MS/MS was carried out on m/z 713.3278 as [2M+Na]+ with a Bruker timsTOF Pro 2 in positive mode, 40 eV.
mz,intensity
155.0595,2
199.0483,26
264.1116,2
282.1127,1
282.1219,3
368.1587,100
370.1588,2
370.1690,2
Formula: C18H23N3O4
Rdbe: 9
Smiles: Cc1cccc2nc(C(=O)OC3CCN(C(=O)OC(C)C)CC3)cn12
